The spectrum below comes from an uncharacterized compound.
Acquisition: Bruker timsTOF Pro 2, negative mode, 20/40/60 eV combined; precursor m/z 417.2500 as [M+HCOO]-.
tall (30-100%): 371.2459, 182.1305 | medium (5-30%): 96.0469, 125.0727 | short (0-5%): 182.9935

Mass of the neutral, [M+HCOO]- basis: 417.2500 - 44.9982 = 372.2518 Da
Taking C21H32N4O2 from the 25 candidates at 10 ppm (-2.0 ppm error, RDBE 8).
Identify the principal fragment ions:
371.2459 C21H31N4O2-, loss of formic acid from the adduct (CH2O2)
182.1305 C9H16N3O-, loss of C13H17NO3
125.0727 C6H9N2O-, loss of C16H24N2O3
96.0469 C5H6NO-, loss of C17H27N3O3
Substructure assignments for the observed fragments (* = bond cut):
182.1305 *N1CCN(CC(=O)NC2CC2)CC1
96.0469 *CC(=O)NC1CC1
These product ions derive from CC(C)(C)c1ccc(CNC(=O)N2CCN(CC(=O)NC3CC3)CC2)cc1, molecular formula C21H32N4O2.
